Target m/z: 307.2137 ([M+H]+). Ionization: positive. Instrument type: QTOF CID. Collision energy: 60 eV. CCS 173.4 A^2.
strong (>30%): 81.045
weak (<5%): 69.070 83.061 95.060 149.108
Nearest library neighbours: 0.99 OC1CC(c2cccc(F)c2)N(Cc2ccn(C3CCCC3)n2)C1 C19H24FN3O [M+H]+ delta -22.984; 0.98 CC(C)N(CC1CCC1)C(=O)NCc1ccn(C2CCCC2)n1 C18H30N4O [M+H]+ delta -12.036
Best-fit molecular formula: C16H26N4O2
Main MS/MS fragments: 81.045 C4H5N2+
Substructure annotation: amide, alcohol, tertiary amine, piperidine, pyrazole
Assigned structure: NC(=O)CC1(O)CCCN(Cc2ccn(C3CCCC3)n2)C1
